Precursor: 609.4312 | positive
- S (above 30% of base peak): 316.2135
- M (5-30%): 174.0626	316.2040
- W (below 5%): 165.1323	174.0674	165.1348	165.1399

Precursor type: [2M+Na]+. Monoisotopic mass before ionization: 293.2216. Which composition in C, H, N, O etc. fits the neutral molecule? C15H27N5O. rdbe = 5. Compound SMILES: C1N(C(=O)Nc2cc(CC)nn2C)CC(C)(C)NC1(C)C. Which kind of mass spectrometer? Bruker timsTOF Pro 2. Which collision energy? 40 eV. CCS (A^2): 251.7.
